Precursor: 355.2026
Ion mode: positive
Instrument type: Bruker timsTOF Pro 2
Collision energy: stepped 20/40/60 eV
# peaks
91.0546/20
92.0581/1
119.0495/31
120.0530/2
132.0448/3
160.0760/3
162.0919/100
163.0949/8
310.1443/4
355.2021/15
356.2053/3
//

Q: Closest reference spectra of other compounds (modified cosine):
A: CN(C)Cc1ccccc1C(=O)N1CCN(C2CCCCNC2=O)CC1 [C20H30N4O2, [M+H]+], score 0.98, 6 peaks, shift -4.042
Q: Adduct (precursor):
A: [M+H]+
Q: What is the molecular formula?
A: C21H26N2O3
Q: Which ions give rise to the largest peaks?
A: 162.0919 C10H12NO+, 119.0495 C8H7O+, 91.0546 C7H7+
Q: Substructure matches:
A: amide; methoxy; tertiary amine; benzene ring; morpholine
Q: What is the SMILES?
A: COc1cccc(C2CN(C(=O)c3ccccc3CN(C)C)CCO2)c1
